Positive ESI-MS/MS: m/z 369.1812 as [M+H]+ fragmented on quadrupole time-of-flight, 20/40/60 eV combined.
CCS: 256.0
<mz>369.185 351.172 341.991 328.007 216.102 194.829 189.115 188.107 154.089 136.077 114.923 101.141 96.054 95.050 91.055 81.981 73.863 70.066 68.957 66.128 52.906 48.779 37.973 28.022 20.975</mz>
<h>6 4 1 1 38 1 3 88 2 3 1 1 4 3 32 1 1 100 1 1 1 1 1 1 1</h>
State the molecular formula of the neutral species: C21H24N2O4. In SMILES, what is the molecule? O=C(C1CCCN1C(=O)Cc1ccccc1)N1CCOC(c2ccco2)C1.
